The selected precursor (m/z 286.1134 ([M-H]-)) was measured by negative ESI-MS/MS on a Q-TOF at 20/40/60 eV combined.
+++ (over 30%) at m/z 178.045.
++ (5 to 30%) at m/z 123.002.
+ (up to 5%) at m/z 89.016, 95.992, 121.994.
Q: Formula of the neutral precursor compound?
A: C14H17N5S
Q: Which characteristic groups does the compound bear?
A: thiophene, pyrazole, pyrimidine
Q: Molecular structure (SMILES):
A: CCc1nc(NCc2[nH]nc(C)c2C)c2ccsc2n1
